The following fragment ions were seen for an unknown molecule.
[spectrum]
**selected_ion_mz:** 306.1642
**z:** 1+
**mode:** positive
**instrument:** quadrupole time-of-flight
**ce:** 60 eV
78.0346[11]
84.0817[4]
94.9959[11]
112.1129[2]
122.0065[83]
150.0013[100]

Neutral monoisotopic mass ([M+H]+): 306.1642 - 1.0073 = 305.1569 Da
At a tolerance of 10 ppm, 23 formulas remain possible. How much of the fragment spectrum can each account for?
C16H23N3OS +2.4 ppm, 100%
C12H23N3O6 -5.8 ppm, 95%
C13H21F2N3O3 +6.0 ppm, 100%
The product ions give C16H23N3OS and C13H21F2N3O3 the same support; formula: C16H23N3OS (+2.4 ppm, RDBE 7).
Interpreting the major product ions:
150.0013 C7H4NOS+, loss of C9H20N2
122.0065 C6H4NS+, loss of C10H20N2O
84.0817 C5H10N+, loss of C11H14N2OS
78.0346 C5H4N+, loss of C11H20N2OS
Q: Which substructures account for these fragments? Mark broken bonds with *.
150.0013 *C(=O)c1cc2[nH]ccc2s1
122.0065 *c1cc2[nH]ccc2s1
84.0817 *CN1CCCC1
Match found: C16H23N3OS / CCN(CCCN1CCCC1)C(=O)c1cc2[nH]ccc2s1
